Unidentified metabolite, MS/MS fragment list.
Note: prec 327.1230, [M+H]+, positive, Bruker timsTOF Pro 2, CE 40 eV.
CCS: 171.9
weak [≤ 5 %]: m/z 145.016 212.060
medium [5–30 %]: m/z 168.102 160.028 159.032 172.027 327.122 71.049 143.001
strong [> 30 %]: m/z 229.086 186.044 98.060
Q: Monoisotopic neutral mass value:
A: 326.1146
Q: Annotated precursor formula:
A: C14H20ClN4O3+
Q: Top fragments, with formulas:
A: 186.044 C7H9ClN3O+, 172.027 C6H7ClN3O+, 168.102 C9H14NO2+, 160.028 C5H7ClN3O+, 145.016 C5H6ClN2O+, 143.001 C5H4ClN2O+, 98.060 C5H8NO+, 71.049 C4H7O+
Q: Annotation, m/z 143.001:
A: C5H4ClN2O+
Q: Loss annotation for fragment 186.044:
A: C7H11NO2
Q: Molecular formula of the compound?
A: C14H19ClN4O3
Q: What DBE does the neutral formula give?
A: 7
Q: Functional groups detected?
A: amide; methoxy; aniline nitrogen; piperazine; pyrimidine; aryl chloride
Q: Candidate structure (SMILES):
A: COc1ncc(Cl)c(N2CCN(C(=O)C3CCCO3)CC2)n1
